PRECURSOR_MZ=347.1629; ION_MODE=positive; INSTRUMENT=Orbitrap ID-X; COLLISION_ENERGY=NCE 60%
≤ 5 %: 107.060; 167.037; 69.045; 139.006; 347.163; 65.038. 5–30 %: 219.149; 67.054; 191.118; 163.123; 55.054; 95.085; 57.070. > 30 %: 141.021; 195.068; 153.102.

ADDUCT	[M+H]+
NEUTRAL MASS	346.1560
PRECURSOR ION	C18H24ClN4O+
FRAGMENTS	219.149 C13H19N2O+, 195.068 C10H12ClN2+, 191.118 C11H15N2O+, 163.123 C10H15N2+, 153.102 C8H13N2O+, 141.021 C6H6ClN2+, 67.054 C5H7+, 55.054 C4H7+
DIAGNOSTIC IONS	57.070 = butyl cation
FORMULA	C18H23ClN4O
RDBE	9
GROUPS	aniline nitrogen, pyridine, piperidine, aryl chloride
SMILES	CC(C)(C)c1ccc(=O)n(C2CCN(c3ccncc3Cl)CC2)n1
